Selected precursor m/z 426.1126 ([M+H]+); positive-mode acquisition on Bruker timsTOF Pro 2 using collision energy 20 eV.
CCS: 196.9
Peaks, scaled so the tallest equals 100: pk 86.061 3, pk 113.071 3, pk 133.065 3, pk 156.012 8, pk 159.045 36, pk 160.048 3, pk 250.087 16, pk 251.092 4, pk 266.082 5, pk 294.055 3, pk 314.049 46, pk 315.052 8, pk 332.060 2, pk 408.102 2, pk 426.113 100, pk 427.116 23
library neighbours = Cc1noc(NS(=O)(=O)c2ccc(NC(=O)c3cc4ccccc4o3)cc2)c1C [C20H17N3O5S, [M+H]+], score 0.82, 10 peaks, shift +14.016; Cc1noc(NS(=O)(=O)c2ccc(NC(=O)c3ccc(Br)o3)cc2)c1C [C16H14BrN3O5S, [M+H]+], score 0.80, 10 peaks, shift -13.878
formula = C21H19N3O5S
smiles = Cc1noc(NS(=O)(=O)c2ccc(NC(=O)c3oc4ccccc4c3C)cc2)c1C
name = N-{4-[(3,4-dimethyl-1,2-oxazol-5-yl)sulfamoyl]phenyl}-3-methyl-1-benzofuran-2-carboxamide
